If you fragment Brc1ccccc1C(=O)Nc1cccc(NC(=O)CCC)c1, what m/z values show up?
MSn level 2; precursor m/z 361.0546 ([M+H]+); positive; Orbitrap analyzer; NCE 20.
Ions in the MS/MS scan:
+++ [over 30%] | 361.055; 291.013
++ [5 to 30%] | 343.044; 182.944; 110.060; 205.097
+ [up to 5%] | 135.055; 180.102
